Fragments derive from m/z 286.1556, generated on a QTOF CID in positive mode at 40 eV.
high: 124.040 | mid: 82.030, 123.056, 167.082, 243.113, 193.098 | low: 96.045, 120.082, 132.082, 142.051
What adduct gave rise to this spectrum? [M+H]+. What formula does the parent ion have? C16H20N3O2+. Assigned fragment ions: 243.113 C14H15N2O2+, 167.082 C8H11N2O2+, 124.040 C6H6NO2+, 123.056 C6H7N2O+, 82.030 C4H4NO+. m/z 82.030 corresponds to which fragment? C4H4NO+. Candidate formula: C16H19N3O2. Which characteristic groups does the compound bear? amide; aniline nitrogen; benzene ring; piperazine. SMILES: Cc1nc(C(=O)N2CCN(c3ccccc3)CC2)c(C)o1.
